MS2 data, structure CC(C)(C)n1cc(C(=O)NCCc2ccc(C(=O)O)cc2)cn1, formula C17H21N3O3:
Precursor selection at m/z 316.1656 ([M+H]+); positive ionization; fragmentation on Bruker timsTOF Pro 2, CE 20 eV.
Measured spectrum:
strong (>30%): 131.050 [C9H7O+] 242.093 [C13H12N3O2+] 260.104 [C13H14N3O3+]
medium (5-30%): 95.025 [C4H3N2O+] 151.087 [C8H11N2O+] 316.166 [C17H22N3O3+]
Collision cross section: 180.5
